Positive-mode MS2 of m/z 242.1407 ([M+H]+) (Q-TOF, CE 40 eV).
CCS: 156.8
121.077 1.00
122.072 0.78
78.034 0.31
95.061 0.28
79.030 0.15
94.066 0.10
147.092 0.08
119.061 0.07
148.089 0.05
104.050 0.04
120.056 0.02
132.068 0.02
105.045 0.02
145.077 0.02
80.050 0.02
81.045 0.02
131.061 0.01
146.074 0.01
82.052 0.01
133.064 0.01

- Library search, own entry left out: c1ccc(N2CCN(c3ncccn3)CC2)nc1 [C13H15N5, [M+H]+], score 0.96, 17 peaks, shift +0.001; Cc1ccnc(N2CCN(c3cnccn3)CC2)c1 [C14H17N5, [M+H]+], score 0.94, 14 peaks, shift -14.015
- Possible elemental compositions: C13H15N5 (+2.8 ppm), C7H17F2N5O2 (-6.7 ppm), C10H21F2NOS (+9.3 ppm), C9H21ClFN3O (-9.5 ppm); 9 CHNOPSFCl formulas within 10 ppm
- Best-fit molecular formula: C13H15N5
- Formula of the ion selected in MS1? C13H16N5+
- Exercise: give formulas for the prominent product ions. 148.089 C8H10N3+, 147.092 C9H11N2+, 122.072 C6H8N3+, 121.077 C7H9N2+, 119.061 C7H7N2+, 95.061 C5H7N2+, 79.030 C4H3N2+, 78.034 C5H4N+
- Notes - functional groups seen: pyridine, piperazine
- In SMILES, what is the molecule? c1ccc(N2CCN(c3cnccn3)CC2)nc1
